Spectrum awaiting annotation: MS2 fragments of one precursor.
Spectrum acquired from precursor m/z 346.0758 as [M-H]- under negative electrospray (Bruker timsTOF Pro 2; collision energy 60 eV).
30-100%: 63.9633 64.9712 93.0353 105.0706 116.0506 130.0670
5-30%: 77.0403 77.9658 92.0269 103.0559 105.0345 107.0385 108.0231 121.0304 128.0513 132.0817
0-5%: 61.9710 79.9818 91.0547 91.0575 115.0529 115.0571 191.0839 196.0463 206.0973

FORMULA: C17H17NO5S
SMILES: COc1ccc(C(=O)O)cc1S(=O)(=O)NCC1Cc2ccccc21
